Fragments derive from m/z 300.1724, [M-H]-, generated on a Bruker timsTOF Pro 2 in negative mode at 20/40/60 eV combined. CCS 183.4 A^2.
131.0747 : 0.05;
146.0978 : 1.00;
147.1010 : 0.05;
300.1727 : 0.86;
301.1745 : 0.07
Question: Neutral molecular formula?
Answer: C17H23N3O2
Question: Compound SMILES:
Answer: CC1NC(=O)CCC1NC(=O)c1cc(C2CC2)[nH]c1C1CC1
Question: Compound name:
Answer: 2,5-dicyclopropyl-N-(2-methyl-6-oxopiperidin-3-yl)-1H-pyrrole-3-carboxamide
